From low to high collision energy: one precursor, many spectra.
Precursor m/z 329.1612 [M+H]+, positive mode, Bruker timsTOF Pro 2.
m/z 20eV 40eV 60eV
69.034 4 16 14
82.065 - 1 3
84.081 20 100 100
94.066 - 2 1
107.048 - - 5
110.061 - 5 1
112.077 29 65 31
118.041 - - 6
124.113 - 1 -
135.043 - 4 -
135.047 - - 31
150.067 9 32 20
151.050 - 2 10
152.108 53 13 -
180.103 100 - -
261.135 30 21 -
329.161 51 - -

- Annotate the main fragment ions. 261.135 C13H17N4O2+, 152.108 C9H14NO+, 150.067 C7H8N3O+, 112.077 C6H10NO+, 84.081 C5H10N+, 69.034 C4H5O+
- Formula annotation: C17H20N4O3
- Any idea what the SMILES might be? COc1ccc(-c2noc(C3CCCN(C(=O)C4CC4)C3)n2)cn1
